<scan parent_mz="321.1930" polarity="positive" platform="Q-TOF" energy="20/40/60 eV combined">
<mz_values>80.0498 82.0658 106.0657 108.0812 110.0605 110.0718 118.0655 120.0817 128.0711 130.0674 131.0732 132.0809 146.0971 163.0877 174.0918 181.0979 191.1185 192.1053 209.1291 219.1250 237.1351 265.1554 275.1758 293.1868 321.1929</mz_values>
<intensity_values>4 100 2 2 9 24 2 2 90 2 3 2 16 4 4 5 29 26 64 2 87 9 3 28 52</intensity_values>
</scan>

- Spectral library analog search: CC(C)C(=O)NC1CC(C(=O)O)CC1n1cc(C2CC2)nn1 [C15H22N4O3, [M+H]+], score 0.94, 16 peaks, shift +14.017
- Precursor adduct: [M+H]+
- Formula: C16H24N4O3
- Top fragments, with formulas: 237.1351 C11H17N4O2+, 146.0971 C10H12N+, 128.0711 C6H10NO2+, 110.0718 C5H8N3+, 82.0658 C5H8N+
- Moieties: carboxylic acid; amide
- Canonical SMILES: CC(C)CC(=O)NC1CC(C(=O)O)CC1n1cc(C2CC2)nn1
- Name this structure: (3S,4R)-3-(4-cyclopropyl-1H-1,2,3-triazol-1-yl)-4-(3-methylbutanamido)cyclopentane-1-carboxylic acid
